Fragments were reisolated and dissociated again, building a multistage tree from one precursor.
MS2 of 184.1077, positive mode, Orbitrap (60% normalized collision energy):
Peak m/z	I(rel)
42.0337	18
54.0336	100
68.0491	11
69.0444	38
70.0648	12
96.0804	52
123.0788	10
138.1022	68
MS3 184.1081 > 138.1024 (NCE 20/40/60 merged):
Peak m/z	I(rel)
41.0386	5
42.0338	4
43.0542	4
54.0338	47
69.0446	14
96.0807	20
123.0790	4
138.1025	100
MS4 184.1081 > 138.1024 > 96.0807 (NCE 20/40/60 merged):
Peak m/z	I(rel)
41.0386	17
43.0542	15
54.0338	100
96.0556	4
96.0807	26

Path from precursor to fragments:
C8H14N3O2+ -(CH2O2)-> C7H12N3+ -(CH2N2)-> C6H10N+
Adduct	[M+H]+
Formula	C8H13N3O2
Smiles	CC(C)c1nc(CC(=O)O)n(C)n1
